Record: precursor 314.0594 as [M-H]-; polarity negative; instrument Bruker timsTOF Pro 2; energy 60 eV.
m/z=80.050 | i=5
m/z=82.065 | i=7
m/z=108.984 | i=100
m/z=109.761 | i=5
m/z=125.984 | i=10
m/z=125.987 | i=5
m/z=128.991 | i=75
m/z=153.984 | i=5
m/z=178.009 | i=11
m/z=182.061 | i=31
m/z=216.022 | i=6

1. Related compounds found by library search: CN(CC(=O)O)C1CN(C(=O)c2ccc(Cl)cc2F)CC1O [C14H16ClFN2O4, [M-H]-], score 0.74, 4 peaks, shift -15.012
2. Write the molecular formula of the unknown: C14H15ClFNO4
3. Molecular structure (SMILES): COCC1(C(=O)O)CCCN1C(=O)c1ccc(Cl)cc1F
